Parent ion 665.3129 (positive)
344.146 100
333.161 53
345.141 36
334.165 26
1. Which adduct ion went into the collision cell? [2M+H]+
2. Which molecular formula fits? C21H20N2O2
3. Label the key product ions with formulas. 333.161 C21H21N2O2+
4. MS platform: Bruker timsTOF Pro 2
5. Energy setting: 20 eV
6. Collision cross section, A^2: 236.9
